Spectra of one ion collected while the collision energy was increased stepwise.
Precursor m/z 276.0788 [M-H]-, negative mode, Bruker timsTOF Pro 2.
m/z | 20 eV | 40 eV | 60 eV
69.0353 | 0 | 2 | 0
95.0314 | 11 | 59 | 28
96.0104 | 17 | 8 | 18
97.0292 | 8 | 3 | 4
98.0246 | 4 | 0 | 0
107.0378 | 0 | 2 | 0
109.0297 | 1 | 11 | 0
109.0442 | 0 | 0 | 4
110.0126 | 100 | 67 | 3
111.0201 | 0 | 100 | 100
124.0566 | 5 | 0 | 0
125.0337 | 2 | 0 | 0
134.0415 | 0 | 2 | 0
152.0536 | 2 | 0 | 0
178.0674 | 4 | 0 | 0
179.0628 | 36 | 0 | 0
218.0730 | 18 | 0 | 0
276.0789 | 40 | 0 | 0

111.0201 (C4H3N2O2-) becomes the base peak at high energy, while 110.0126 (C4H2N2O2-) holds that role at low energy.
Question: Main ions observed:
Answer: 111.0201 C4H3N2O2-, 110.0126 C4H2N2O2-, 95.0314 C6H4F-
Question: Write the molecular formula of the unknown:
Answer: C13H12FN3O3
Question: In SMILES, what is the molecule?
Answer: O=c1ccc(=O)[nH]n1CC(=O)NCc1cccc(F)c1
Question: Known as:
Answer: 2-(3,6-dioxo-1,2,3,6-tetrahydropyridazin-1-yl)-N-[(3-fluorophenyl)methyl]acetamide
